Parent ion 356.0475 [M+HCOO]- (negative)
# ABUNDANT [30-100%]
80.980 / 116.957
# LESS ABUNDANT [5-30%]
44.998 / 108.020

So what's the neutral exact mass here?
311.0495
Formula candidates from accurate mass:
C12H14N3O3PS (-0.2 ppm), C13H14ClN3O2S (-0.7 ppm), C7H15F2NO8S (+2.1 ppm), C8H11F2N5O4S (-2.2 ppm); 38 CHNOPSFCl formulas within 5 ppm
Write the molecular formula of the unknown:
C13H14ClN3O2S
Annotated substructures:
amide; thiophene; pyrazole; aryl chloride
SMILES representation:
s1c(Cl)ccc1C(=O)Nc1cnn(CC2CCCO2)c1
MS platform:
Orbitrap ID-X
CE:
60% (normalized)
